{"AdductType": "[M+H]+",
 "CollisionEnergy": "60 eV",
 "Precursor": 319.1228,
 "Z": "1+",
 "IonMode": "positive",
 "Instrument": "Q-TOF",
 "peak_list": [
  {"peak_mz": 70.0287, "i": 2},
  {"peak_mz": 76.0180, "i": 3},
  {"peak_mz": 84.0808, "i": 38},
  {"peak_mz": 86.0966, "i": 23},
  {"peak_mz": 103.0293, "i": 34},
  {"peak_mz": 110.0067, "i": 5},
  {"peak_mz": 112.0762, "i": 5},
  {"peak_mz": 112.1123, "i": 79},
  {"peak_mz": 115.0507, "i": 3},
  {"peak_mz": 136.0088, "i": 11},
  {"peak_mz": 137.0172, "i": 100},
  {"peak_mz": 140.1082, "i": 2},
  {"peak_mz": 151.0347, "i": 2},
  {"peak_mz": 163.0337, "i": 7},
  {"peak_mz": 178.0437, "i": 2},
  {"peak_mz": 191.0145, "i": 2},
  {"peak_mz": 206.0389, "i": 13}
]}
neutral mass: 318.1150
precursor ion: C15H19N4O2S+
fragments: 206.0389 C9H8N3OS+; 137.0172 C6H5N2S+; 136.0088 C6H4N2S+; 112.1123 C7H14N+; 112.0762 C6H10NO+; 103.0293 C6H3N2+; 86.0966 C5H12N+; 84.0808 C5H10N+
diagnostic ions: 84.0808 = tetrahydropyridinium (piperidine type)
formula: C15H18N4O2S
rdbe: 9
groups: amide; pyridine; piperidine; thiazole
smiles: CC(NC(=O)c1nc2cccnc2s1)C(=O)N1CCCCC1
